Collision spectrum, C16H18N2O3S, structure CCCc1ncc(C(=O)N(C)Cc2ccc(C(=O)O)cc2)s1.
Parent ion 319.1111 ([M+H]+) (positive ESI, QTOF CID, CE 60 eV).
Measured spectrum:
{"mass_to_charge": [107.0499, 135.0451, 77.0388, 126.0380, 127.0458, 99.0144, 117.0579, 112.0221, 70.0655, 128.0537, 79.0547], "I": [1000, 284, 212, 131, 130, 71, 58, 52, 51, 48, 47], "ann": ["C7H7O+", "C8H7O2+", "C6H5+", "C6H8NS+", "C6H9NS+", "C4H5NS+", "C8H7N+", "C5H6NS+", "", "C6H10NS+", "C6H7+"]}
CCS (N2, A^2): 179.7
